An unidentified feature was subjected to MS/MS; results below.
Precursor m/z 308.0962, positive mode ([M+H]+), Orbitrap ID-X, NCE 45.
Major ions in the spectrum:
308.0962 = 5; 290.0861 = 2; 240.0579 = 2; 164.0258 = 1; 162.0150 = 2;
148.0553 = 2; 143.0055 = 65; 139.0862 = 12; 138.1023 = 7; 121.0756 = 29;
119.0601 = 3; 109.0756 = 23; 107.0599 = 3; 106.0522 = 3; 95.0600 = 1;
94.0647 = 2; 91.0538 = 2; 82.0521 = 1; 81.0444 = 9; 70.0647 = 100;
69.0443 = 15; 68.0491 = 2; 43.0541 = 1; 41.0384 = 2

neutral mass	307.0888
precursor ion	C15H16ClFN3O+
fragments	143.0055 C7H5ClF+; 138.1023 C7H12N3+; 121.0756 C7H9N2+; 109.0756 C6H9N2+; 106.0522 C6H6N2+; 81.0444 C4H5N2+; 70.0647 C4H8N+; 69.0443 C3H5N2+
formula	C15H15ClFN3O
rdbe	9
groups	amide, benzene ring, imidazole, aryl fluoride, aryl chloride
smiles	Clc1cccc(F)c1CC(=O)N1CC(Cn2ccnc2)C1
